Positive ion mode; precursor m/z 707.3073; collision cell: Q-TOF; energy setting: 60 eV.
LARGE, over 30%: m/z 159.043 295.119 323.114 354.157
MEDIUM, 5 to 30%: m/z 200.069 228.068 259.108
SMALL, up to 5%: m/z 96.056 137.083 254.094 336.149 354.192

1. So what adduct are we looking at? [2M+H]+
2. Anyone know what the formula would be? C18H19N5O3
3. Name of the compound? N,3-dimethyl-7-(5-methyl-1-benzofuran-2-carbonyl)-5H,6H,7H,8H-[1,2,4]triazolo[4,3-a]pyrazine-6-carboxamide
4. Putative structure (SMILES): CNC(=O)C1Cn2c(C)nnc2CN1C(=O)c1cc2cc(C)ccc2o1
